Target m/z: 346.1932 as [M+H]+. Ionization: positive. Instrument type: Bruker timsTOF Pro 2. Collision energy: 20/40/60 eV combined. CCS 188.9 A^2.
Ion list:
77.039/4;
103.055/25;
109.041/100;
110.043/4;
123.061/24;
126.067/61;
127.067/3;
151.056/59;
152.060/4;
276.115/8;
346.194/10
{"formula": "C19H24FN3O2", "smiles": "CCC(CC)n1nc(C)cc1C(=O)NC1CCOc2c(F)cccc21"}
